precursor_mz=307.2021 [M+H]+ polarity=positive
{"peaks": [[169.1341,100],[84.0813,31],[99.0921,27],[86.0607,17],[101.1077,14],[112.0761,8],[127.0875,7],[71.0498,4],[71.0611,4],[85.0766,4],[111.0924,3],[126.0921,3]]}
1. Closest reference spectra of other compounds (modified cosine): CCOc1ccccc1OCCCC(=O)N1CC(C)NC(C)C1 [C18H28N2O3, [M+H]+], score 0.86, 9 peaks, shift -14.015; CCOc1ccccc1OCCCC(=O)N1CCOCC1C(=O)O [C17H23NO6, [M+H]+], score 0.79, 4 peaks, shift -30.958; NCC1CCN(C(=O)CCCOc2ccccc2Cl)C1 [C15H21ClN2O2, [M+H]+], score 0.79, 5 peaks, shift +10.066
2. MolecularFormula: C17H26N2O3
3. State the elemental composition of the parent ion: C17H27N2O3+
4. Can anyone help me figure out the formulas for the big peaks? 169.1341 C9H17N2O+, 101.1077 C5H13N2+, 99.0921 C5H11N2+, 86.0607 C4H8NO+, 84.0813 C5H10N+
5. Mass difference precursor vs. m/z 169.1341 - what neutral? C8H10O2
6. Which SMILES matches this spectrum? CCOc1ccccc1OCCCC(=O)N1CCNCC1C
7. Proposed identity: 4-(2-ethoxyphenoxy)-1-(2-methylpiperazin-1-yl)butan-1-one
8. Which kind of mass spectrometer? Bruker timsTOF Pro 2
9. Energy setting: 40 eV
10. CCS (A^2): 169.2
